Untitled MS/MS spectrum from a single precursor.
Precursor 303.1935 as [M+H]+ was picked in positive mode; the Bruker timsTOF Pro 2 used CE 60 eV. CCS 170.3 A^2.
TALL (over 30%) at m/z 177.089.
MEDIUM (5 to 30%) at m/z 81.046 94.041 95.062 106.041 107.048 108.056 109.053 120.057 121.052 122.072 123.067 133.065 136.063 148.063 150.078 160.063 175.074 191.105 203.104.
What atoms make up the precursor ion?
C15H23N6O+
Precursor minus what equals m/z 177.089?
C8H14O
From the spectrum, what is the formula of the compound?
C15H22N6O
RDBE:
8
Which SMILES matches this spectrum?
COCCn1c(-c2ccnn2C)nnc1N1CCC=C(C)C1
Proposed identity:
1-[4-(2-methoxyethyl)-5-(1-methyl-1H-pyrazol-5-yl)-4H-1,2,4-triazol-3-yl]-5-methyl-1,2,3,6-tetrahydropyridine
